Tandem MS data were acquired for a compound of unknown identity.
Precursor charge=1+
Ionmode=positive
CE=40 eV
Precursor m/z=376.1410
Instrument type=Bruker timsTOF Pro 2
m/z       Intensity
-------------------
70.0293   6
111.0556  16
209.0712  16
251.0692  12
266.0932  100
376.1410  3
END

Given [M+H]+, one obtains M = 376.1410 - 1.0073 = 375.1337 Da.
The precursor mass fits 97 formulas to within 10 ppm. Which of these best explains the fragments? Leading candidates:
C17H18FN5O4 -1.5 ppm, 100%
C20H17N5O3 +1.6 ppm, 100%
C18H19F2N5S +2.1 ppm, 100%
C18H22N3O4P -2.9 ppm, 100%
C12H21N7O5S +3.3 ppm, 100%
Coverage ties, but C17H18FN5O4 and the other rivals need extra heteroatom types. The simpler C20H17N5O3 is right (+1.6 ppm; RDBE 15).
Fragment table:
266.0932 C15H12N3O2+, loss of C5H6N2O
209.0712 C13H9N2O+, loss of C7H9N3O2
111.0556 C5H7N2O+, loss of C15H11N3O2
Final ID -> COc1cc(C(=O)Nc2nc3ccccc3n2-c2ccccc2OC)ncn1 | C20H17N5O3
